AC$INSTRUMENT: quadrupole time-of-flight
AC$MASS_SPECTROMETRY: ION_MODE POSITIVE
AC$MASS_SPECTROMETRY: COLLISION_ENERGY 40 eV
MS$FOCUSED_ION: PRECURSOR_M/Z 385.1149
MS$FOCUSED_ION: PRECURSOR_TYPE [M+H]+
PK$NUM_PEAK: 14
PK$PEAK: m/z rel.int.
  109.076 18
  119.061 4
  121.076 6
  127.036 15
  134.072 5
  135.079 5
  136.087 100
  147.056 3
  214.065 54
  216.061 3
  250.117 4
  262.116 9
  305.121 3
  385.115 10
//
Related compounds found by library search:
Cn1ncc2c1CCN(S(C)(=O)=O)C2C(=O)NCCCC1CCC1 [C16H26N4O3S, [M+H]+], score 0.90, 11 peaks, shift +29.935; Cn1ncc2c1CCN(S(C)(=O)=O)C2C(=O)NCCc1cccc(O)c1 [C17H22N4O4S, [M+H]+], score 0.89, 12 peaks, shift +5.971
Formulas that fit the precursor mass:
C16H18F2N4O3S (+2.2 ppm), C15H20ClF3N2O4 (+3.3 ppm), C10H20F4N4O5S (-3.7 ppm), C20H18FN2O3P (+9.7 ppm); 159 CHNOPSFCl formulas within 10 ppm
Formula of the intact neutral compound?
C16H18F2N4O3S
What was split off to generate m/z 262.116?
C2H5NO3S
Translate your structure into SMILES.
c1(CNC(=O)C2c3cnn(C)c3CCN2S(C)(=O)=O)cccc(F)c1F
